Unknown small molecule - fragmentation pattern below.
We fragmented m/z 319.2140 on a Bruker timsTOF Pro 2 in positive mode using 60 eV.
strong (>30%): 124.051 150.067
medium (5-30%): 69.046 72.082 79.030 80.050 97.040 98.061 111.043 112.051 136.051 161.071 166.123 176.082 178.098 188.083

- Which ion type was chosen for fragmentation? [M+H]+
- Neutral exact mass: 318.2056
- PRECURSOR_FORMULA: C17H27N4O2+
- Main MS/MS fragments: 178.098 C9H12N3O+, 176.082 C9H10N3O+, 166.123 C10H16NO+, 150.067 C7H8N3O+, 124.051 C5H6N3O+, 98.061 C5H8NO+, 97.040 C4H5N2O+, 69.046 C3H5N2+
- What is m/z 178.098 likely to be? C9H12N3O+
- What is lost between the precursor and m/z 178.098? C8H15NO
- What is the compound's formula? C17H26N4O2
- DBE: 7
- Which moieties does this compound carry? amide, aniline nitrogen, piperidine, pyrrolidine
- Molecular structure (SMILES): CC(C)Oc1nccnc1N1CCC(C(=O)N2CCCC2)CC1
- Identify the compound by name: 2-(propan-2-yloxy)-3-[4-(pyrrolidine-1-carbonyl)piperidin-1-yl]pyrazine
